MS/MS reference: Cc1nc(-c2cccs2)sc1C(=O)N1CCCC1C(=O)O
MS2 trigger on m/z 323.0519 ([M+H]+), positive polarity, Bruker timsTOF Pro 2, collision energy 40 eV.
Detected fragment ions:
**intense (30-100%)** 126.968, 207.990 [C9H6NOS2+], 179.994 [C8H6NS2+], 279.063 [C13H15N2OS2+]
**moderate (5-30%)** 182.009 [C8H8NS2+], 110.006 [C5H4NS+], 226.001, 70.065 [C4H8N+], 181.003, 323.052 [C14H15N2O3S2+], 70.996, 182.021
CCS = 243.3
